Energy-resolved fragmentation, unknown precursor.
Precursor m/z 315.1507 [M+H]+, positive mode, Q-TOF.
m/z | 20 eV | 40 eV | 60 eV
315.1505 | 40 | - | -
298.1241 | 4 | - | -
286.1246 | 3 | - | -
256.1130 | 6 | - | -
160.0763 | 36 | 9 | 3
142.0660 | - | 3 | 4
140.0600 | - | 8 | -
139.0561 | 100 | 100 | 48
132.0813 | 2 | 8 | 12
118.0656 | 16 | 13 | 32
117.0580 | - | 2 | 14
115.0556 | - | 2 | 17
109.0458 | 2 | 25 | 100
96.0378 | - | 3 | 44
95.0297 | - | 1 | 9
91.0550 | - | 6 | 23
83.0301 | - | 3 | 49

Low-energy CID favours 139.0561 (C8H8FO+), whereas high-energy CID favours 109.0458 (C7H6F+).
Elemental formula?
C18H19FN2O2
Compound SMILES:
COc1ccc(F)c(CNCC2CC(=O)Nc3ccccc32)c1
